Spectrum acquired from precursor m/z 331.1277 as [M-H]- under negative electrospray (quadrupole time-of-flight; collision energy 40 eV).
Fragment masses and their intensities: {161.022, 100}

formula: C15H19F3N2O3
smiles: CC(Oc1ccccc1C(F)(F)F)C(=O)NCC(C)(C)C(N)=O
